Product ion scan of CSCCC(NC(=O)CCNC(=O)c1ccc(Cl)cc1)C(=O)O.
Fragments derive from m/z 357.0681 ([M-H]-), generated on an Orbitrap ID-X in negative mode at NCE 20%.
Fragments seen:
strong (>30%): 148.0425 154.0052 202.0526 357.0656
medium (5-30%): 46.9955 154.0497 158.0632 309.0626 313.0762
weak (<5%): 110.0602 184.0423 265.0728
